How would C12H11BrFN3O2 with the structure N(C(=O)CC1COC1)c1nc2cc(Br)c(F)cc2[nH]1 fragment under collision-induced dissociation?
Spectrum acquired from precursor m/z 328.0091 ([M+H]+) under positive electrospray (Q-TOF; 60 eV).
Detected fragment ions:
m/z 177.034; rel_int 100 / m/z 151.055; rel_int 56 / m/z 149.039; rel_int 45 / m/z 122.028; rel_int 27 / m/z 136.044; rel_int 21 / m/z 255.953; rel_int 11 / m/z 229.973; rel_int 10 / m/z 124.044; rel_int 8
Ion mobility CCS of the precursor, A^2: 164.9
